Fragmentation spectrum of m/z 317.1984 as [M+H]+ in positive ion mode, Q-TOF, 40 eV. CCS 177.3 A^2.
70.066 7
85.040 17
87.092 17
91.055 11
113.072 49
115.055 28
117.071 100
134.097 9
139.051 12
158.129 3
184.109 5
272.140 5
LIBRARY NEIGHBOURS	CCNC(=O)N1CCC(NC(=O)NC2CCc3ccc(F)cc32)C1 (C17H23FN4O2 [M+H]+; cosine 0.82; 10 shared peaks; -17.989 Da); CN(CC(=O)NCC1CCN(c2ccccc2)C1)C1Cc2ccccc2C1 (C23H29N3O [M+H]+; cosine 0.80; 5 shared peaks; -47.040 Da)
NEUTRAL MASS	316.1899
FORMULA	C17H24N4O2
SMILES	CCNC(=O)N1CCC(NC(=O)NC2CC2c2ccccc2)C1
NAME	N-ethyl-3-{[(2-phenylcyclopropyl)carbamoyl]amino}pyrrolidine-1-carboxamide
